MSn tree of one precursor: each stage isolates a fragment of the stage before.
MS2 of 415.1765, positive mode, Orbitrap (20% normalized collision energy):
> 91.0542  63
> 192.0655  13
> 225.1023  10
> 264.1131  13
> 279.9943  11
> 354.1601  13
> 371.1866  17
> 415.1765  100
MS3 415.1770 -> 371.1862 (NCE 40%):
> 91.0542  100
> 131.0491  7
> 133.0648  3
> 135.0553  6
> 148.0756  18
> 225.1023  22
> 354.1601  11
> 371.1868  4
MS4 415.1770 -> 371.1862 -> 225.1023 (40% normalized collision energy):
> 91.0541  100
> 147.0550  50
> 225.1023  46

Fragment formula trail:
C24H23N4O3+ -(CO2)-> C23H23N4O+
How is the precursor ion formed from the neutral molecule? [M+H]+
What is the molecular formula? C24H22N4O3
Please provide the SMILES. CC(NC(=O)OCc1ccccc1)c1ccc(C(=O)Nc2ccnc3[nH]ccc23)cc1
